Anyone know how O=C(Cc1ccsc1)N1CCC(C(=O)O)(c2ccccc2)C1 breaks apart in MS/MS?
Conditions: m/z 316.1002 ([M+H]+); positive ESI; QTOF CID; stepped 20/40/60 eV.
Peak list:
strong (>30%): 97.011 [C5H5S+] 146.097 [C10H12N+] 316.100 [C17H18NO3S+]
medium (5-30%): 91.055 [C7H7+] 115.055 [C9H7+] 117.070 [C9H9+] 129.070 [C10H9+] 192.102 [C11H14NO2+] 270.095 [C16H16NOS+]
weak (<5%): 105.070 [C8H9+] 128.062 [C10H8+] 144.081 [C10H10N+]
CCS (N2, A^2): 173.4
